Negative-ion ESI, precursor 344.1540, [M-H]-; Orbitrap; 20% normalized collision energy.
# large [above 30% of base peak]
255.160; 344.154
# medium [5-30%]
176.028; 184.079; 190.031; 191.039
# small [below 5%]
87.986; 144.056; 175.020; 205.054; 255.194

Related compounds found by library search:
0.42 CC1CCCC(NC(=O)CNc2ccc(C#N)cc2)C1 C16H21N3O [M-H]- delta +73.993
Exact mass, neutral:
345.1623
Which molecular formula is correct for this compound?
C17H23N5OS
Main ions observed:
205.054 C9H9N4S-, 191.039 C8H7N4S-
Can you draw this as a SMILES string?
CC1CCCCC1NC(=O)CSc1nnc(-c2ccccc2)n1N
